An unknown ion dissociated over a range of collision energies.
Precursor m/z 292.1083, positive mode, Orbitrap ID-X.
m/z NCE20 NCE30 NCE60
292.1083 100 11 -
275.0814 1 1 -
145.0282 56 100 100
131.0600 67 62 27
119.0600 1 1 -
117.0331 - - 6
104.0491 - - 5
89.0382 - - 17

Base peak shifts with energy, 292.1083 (C17H14N3O2+) first, then 145.0282 (C9H5O2+) at the top of the ramp.
Q: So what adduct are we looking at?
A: [M+H]+
Q: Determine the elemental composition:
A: C17H13N3O2
Q: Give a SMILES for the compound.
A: O=C(NCc1nc2ccccc2[nH]1)c1coc2ccccc12
